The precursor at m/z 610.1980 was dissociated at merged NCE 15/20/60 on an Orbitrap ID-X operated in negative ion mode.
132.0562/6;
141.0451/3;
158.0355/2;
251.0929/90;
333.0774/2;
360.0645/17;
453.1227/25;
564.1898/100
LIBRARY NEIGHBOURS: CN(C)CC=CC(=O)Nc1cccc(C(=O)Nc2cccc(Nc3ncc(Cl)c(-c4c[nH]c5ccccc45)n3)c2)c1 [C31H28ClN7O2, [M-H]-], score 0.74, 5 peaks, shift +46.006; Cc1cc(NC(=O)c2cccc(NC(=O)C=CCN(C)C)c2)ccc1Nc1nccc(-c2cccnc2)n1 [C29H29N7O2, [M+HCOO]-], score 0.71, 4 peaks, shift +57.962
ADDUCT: [M+HCOO]-
CANDIDATE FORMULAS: C31H28ClN7O2 (+0.9 ppm), C14H36F4N9O4PS2 (-1.3 ppm), C18H29F6N9O3S (-3.6 ppm), C27H34F2N3O4PS (+3.9 ppm); 258 CHNOPSFCl formulas within 5 ppm
FORMULA: C31H28ClN7O2
SMILES: CN(C)CC=CC(=O)Nc1ccc(C(=O)Nc2cccc(Nc3ncc(Cl)c(-c4c[nH]c5ccccc45)n3)c2)cc1
NAME: THZ1
